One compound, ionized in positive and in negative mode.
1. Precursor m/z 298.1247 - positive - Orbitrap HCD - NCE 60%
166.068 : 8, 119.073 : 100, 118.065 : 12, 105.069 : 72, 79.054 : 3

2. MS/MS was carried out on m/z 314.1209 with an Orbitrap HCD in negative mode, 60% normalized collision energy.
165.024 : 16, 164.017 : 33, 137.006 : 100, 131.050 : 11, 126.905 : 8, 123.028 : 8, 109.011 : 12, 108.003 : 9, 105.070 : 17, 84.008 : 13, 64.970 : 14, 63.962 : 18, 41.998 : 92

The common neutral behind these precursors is 315.1280 from 298.1247 as [M+H-H2O]+; 315.1282 from 314.1209 as [M-H]-.
1. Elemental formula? C18H21NO2S
2. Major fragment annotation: from the [M-H]- precursor, 165.024 C8H7NOS-; 164.017 C8H6NOS-; 137.006 C7H5OS-; 105.070 C8H9-; 41.998 CNO-
3. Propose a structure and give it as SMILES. c1cc(SC)ccc1C(O)CNC(=O)Cc1cccc(C)c1
